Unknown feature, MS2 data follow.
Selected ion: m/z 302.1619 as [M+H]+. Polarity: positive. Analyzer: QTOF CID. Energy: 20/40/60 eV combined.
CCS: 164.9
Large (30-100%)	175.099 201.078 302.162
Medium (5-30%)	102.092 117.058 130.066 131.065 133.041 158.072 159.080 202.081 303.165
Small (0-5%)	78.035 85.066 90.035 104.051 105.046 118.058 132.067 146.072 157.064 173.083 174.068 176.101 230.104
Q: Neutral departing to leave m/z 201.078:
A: C5H11NO
Q: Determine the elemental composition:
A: C15H19N5O2
Q: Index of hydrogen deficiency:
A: 9
Q: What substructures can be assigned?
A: urea, pyridine, pyrazole
Q: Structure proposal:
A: O=C(NCc1ccnc(-n2cccn2)c1)NCC1CCOC1
